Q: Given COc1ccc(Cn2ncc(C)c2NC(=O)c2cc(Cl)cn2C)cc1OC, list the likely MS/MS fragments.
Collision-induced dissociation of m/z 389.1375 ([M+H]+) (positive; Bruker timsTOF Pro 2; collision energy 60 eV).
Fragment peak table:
Ion m/z,RelativeIntensity,label
77.0407,0.06,
78.0423,0.08,
79.0553,0.03,C6H7+
80.0609,0.02,C6H8+
90.0464,0.07,C7H6+
91.0533,0.04,C7H7+
105.0346,0.13,C7H5O+
106.0428,0.07,
107.0503,0.32,C7H7O+
135.0446,0.15,C8H7O2+
136.0535,0.11,
151.0761,1.00,C9H11O2+
199.0963,0.02,
Collision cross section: 279.1
